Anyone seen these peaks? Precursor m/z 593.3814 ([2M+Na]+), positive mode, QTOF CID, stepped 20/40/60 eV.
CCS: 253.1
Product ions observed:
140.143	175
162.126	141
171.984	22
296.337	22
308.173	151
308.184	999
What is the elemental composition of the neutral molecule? C16H23N5
Please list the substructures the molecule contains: tertiary amine, benzene ring
Structure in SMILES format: CN(Cc1nnnn1-c1ccccc1)C1CCCCCC1
Common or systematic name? N-methyl-N-[(1-phenyl-1H-1,2,3,4-tetrazol-5-yl)methyl]cycloheptanamine
